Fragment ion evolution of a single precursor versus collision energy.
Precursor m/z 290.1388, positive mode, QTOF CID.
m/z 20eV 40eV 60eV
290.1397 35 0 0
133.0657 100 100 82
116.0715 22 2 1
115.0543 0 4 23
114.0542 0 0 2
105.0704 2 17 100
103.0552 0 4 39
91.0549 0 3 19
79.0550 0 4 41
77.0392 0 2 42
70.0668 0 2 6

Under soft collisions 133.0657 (C9H9O+) leads; under hard collisions 105.0704 (C8H9+) leads.
1. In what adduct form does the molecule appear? [M+H]+
2. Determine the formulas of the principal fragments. 133.0657 C9H9O+; 116.0715 C5H10NO2+; 115.0543 C9H7+; 105.0704 C8H9+; 103.0552 C8H7+; 91.0549 C7H7+; 79.0550 C6H7+; 77.0392 C6H5+
3. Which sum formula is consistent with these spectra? C16H19NO4
4. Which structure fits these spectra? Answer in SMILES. O=C(O)C1CCCN1C(=O)CC1OCCc2ccccc21
